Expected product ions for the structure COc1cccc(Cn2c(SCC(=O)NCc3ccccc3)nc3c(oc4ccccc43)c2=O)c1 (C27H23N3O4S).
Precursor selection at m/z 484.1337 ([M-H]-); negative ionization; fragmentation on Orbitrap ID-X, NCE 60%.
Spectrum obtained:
72.9748	28	C2HOS-
102.0342	36
132.0447	60	C8H6NO-
158.0240	22
174.0010	31
230.0145	100	C11H6N2O2S-
321.0865	14
